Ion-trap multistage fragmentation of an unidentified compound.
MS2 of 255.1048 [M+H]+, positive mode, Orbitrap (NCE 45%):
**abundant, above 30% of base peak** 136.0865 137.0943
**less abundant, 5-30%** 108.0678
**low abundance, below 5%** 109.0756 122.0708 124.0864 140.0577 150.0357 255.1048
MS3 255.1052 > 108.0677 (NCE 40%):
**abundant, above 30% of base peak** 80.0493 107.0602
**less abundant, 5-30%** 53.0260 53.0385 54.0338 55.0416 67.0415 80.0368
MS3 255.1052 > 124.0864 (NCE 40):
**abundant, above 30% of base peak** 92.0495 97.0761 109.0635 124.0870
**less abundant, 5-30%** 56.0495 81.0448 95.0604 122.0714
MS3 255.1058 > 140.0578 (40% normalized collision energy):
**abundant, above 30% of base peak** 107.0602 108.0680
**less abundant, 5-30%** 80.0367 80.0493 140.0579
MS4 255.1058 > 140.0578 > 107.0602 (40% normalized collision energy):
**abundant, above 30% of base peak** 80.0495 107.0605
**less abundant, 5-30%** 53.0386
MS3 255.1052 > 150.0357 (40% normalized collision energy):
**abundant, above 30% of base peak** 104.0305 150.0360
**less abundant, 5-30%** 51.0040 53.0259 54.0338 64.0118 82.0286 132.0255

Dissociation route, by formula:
C11H13F2N4O+ -(C5H5F2N2O)-> C6H8N2+
C11H13F2N4O+ -(C5H3F2NO)-> C6H10N3+
Formula:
C11H12F2N4O
In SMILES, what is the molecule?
CCc1cc(NCc2cc(C(F)F)on2)ncn1
